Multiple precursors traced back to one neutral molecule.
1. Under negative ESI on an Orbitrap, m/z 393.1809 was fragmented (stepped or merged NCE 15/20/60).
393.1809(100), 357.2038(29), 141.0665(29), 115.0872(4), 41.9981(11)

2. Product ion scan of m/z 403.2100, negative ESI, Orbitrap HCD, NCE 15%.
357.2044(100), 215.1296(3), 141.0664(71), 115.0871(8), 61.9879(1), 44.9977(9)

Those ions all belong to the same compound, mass 358.2115 from 393.1809 as [M+Cl]-, 358.2118 from 403.2100 as [M+HCOO]-.
formula: C18H26N6O2
fragments: from the [M+Cl]- precursor, 357.2038 C18H25N6O2-, 115.0872 C5H11N2O-, 41.9981 CNO-
smiles: CCCc1c(NC(=O)NC(CCC)C(N)=O)cnn1-c1cc(C)ccn1
